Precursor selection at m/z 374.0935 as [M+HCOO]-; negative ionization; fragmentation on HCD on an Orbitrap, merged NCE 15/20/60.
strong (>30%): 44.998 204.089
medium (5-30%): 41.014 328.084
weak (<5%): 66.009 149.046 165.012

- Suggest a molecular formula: C15H15N5O2S
- Suggested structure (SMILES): Cc1cc(OC2CN(C(=O)Cc3ccsc3)C2)n2ncnc2n1
- Name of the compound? 1-[3-({5-methyl-[1,2,4]triazolo[1,5-a]pyrimidin-7-yl}oxy)azetidin-1-yl]-2-(thiophen-3-yl)ethan-1-one
